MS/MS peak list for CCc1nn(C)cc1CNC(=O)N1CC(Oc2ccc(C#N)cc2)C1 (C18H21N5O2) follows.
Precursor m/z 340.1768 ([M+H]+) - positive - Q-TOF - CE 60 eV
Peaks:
82.0653; 12%
83.0604; 16% "C4H7N2+"
95.0610; 35% "C5H7N2+"
97.0768; 8% "C5H9N2+"
108.0690; 10% "C6H8N2+"
109.0766; 35% "C6H9N2+"
111.0924; 24% "C6H11N2+"
123.0925; 100% "C7H11N2+"
126.1035; 84% "C6H12N3+"
132.0451; 13% "C8H6NO+"
166.0984; 36% "C8H12N3O+"
168.1142; 10% "C8H14N3O+"
Collision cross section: 172.5
